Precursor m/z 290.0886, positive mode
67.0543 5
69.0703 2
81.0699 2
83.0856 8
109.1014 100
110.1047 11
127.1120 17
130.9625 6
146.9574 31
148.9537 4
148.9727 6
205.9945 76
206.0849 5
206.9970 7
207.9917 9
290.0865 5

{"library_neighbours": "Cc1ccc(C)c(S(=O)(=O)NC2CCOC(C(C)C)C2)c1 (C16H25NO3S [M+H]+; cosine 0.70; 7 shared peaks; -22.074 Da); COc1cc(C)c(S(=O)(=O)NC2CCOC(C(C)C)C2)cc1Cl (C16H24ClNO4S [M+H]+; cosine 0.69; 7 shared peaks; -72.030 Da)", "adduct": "[M+H-H2O]+", "formula": "C12H21NO4S2", "precursor_ion": "C12H20NO3S2+", "smiles": "CC(C)(C)C(O)CC(CO)NS(=O)(=O)c1cccs1", "name": "N-(1,4-dihydroxy-5,5-dimethylhexan-2-yl)thiophene-2-sulfonamide", "instrument": "Bruker timsTOF Pro 2", "collision_energy": "20 eV", "ccs": "153.4"}
